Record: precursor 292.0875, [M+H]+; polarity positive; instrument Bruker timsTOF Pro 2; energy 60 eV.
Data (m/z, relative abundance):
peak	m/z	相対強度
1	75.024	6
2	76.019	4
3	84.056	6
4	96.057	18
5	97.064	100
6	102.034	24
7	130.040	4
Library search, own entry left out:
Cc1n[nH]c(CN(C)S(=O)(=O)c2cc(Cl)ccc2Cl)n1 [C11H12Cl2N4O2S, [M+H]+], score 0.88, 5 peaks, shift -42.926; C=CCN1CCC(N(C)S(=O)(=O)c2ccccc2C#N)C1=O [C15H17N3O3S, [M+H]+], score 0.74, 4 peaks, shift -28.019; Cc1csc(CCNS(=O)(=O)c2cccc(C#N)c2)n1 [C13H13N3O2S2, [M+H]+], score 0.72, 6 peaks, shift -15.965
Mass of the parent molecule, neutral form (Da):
291.0790
Molecular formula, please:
C12H13N5O2S
Write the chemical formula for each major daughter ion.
102.034 C7H4N+, 96.057 C4H6N3+, 84.056 C3H6N3+, 75.024 C6H3+
Equivalents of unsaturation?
9
What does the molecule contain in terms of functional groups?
nitrile, sulfonamide, benzene ring
Give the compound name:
3-cyano-N-methyl-N-[(3-methyl-1H-1,2,4-triazol-5-yl)methyl]benzene-1-sulfonamide
Proposed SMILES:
Cc1n[nH]c(CN(C)S(=O)(=O)c2cccc(C#N)c2)n1
